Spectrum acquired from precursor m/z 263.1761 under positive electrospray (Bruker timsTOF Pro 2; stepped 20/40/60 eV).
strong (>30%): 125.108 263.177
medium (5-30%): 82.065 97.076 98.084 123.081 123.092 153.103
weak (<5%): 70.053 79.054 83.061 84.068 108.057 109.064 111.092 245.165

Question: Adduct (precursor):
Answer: [M+H]+
Question: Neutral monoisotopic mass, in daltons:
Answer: 262.1681
Question: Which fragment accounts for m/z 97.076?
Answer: C5H9N2+
Question: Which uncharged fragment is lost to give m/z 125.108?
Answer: C8H10O2
Question: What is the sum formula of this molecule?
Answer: C15H22N2O2
Question: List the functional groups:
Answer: tertiary amine, nitrile, morpholine, furan
Question: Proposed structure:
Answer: C(C)c1ccc(C2COCCN2CCCCC#N)o1
